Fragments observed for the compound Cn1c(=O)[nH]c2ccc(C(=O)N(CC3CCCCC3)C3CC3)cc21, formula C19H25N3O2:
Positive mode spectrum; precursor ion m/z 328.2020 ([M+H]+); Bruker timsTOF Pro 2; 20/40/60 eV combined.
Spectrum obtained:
[92.0502; 3.7 / 119.0611; 13.3 / 147.0562; 33.5 / 154.1601; 5.2 / 175.0511; 100.0 / 328.2023; 6.6]
CCS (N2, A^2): 185.3
